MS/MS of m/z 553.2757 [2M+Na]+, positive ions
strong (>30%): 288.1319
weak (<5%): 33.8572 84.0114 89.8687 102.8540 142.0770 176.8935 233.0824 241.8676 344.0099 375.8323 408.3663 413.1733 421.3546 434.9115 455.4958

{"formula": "C13H19N3O3", "fragments": "288.1319 C13H19N3NaO3+", "smiles": "COC1CN(c2ccnc(C(=O)N(C)C)c2)CC1O", "instrument": "Bruker timsTOF Pro 2", "collision_energy": "60 eV", "ccs": "244.9"}
